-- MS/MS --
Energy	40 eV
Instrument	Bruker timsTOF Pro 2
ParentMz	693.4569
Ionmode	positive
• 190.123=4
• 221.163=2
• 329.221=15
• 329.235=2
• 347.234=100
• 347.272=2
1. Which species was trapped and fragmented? [2M+H]+
2. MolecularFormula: C20H30N2O3
3. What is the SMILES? CN(CC1OCCN(C)C1c1ccccc1)C(=O)C1CCC(O)CC1
